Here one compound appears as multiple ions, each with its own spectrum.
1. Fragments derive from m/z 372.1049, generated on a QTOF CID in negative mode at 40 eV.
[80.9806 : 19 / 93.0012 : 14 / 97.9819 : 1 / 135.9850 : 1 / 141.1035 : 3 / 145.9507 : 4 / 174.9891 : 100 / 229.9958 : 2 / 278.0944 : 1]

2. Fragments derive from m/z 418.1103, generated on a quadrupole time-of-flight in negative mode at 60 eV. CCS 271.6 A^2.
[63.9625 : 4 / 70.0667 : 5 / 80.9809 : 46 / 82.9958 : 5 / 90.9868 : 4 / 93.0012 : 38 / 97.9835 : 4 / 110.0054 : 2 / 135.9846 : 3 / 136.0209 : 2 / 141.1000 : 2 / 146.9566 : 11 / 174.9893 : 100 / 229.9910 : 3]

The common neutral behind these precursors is 373.1122 from 372.1049 as [M-H]-; 373.1121 from 418.1103 as [M+HCOO]-.
Formula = C15H23N3O4S2
Fragments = from the [M+HCOO]- precursor, 174.9893 C6H7O2S2-, 146.9566 C4H3O2S2-, 93.0012 C2H5O2S-, 82.9958 C4H3S-, 80.9809 C4HS-
Smiles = CCS(=O)(=O)c1ccc(CNC(=O)N2CCCN(C(C)=O)CC2)s1
